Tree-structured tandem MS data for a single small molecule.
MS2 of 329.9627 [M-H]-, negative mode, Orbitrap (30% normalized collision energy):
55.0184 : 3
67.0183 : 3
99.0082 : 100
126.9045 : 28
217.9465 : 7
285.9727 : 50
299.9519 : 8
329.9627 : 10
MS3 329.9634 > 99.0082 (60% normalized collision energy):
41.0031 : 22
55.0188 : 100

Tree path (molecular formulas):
C11H9INO3- -(C7H6IN)-> C4H3O3-
1. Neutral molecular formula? C11H10INO3
2. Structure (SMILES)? O=C(O)C1CC(=O)N(c2ccc(I)cc2)C1
